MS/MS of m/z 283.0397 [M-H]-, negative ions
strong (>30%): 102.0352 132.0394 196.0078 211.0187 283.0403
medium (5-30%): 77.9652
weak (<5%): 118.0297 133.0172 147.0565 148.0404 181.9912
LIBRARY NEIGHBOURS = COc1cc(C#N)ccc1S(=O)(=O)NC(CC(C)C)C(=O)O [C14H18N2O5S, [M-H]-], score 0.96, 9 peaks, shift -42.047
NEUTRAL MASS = 284.0467
FORMULA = C11H12N2O5S
FRAGMENTS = 211.0187 C8H7N2O3S-; 196.0078 C8H6NO3S-; 102.0352 C7H4N-; 77.9652 NO2S-
RDBE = 7
GROUPS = carboxylic acid; methoxy; nitrile; sulfonamide; benzene ring
SMILES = COc1cc(C#N)ccc1S(=O)(=O)NC(C)C(=O)O
NAME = (2S)-2-(4-cyano-2-methoxybenzenesulfonamido)propanoic acid
INSTRUMENT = Bruker timsTOF Pro 2
COLLISION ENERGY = 20/40/60 eV combined
CCS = 158.5
